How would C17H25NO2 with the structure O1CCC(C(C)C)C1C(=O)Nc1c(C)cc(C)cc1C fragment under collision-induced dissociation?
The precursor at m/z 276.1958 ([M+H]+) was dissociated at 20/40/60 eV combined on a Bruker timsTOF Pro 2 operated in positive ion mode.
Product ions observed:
- 30-100%: 113.0971 [C7H13O+]
- 5-30%: 83.0868 [C6H11+], 95.0868 [C7H11+], 119.0862 [C9H11+], 134.0975 [C9H12N+], 136.1132 [C9H14N+], 258.1861 [C17H24NO+], 276.1971 [C17H26NO2+]
- 0-5%: 91.0551 [C7H7+], 131.0735 [C9H9N+], 146.0970 [C10H12N+], 162.0924 [C10H12NO+]
